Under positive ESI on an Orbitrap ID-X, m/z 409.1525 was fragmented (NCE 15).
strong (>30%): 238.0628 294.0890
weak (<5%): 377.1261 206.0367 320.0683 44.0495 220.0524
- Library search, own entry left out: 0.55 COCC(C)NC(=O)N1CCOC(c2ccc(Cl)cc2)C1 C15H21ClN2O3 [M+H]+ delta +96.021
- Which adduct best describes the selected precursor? [M+H]+
- What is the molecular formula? C20H25ClN2O5
- Major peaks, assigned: 377.1261 C19H22ClN2O4+, 294.0890 C15H17ClNO3+, 238.0628 C12H13ClNO2+
- Any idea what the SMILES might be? CCOC(=O)C1=C(COCCN)NC(C)=C(C(=O)OC)C1c1ccccc1Cl
- Exam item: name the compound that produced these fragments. Levamlodipine
